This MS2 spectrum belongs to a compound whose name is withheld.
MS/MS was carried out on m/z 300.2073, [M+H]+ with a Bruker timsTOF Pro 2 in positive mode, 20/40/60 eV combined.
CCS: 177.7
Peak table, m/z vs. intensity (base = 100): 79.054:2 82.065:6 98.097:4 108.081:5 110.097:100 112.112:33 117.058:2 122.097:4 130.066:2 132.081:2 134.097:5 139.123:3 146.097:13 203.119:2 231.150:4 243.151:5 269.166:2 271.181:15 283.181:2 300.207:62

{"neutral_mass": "299.1998", "precursor_ion": "C18H26N3O+", "fragments": "271.181 C17H23N2O+, 112.112 C7H14N+, 110.097 C7H12N+", "formula": "C18H25N3O", "smiles": "CC1Cc2ccccc2N1C(=O)CNC1(C2CCNC2)CC1"}
